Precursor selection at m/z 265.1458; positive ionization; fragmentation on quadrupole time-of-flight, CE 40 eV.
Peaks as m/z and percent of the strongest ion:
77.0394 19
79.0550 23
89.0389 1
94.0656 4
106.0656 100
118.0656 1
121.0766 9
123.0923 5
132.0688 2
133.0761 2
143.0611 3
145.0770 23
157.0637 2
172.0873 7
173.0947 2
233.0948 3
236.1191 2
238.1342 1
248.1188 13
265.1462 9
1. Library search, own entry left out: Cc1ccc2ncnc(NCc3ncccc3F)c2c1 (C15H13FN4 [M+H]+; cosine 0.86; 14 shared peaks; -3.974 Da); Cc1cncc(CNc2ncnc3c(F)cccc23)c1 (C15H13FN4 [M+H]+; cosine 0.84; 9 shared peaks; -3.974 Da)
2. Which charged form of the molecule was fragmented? [M+H]+
3. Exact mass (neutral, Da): 264.1375
4. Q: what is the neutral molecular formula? C16H16N4
5. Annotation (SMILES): Cc1ccc2ncnc(NCc3cccc(C)n3)c2c1
